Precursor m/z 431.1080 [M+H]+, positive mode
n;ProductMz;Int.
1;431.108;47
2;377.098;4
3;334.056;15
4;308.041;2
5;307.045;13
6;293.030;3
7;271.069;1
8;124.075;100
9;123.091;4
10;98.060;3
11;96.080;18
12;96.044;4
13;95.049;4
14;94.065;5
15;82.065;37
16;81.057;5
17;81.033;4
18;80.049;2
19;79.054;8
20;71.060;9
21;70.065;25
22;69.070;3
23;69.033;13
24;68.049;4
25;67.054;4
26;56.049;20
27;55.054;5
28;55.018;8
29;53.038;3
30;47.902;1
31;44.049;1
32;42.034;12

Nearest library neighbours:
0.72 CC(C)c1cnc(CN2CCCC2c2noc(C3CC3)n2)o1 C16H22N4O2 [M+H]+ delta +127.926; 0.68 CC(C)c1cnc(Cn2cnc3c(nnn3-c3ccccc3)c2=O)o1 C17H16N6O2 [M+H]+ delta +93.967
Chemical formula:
C21H17ClF2N4O2
Annotate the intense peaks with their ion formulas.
334.056 C16H11ClF2N3O+; 124.075 C7H10NO+; 96.080 C6H10N+; 82.065 C5H8N+; 70.065 C4H8N+; 69.033 C4H5O+; 56.049 C3H6N+; 42.034 C2H4N+
Which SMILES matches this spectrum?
C=CC(=O)N1CCN(c2ncnc3c(F)c(-c4c(O)cccc4F)c(Cl)cc23)CC1
Instrument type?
Orbitrap ID-X
CE:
NCE 20/45/60 merged
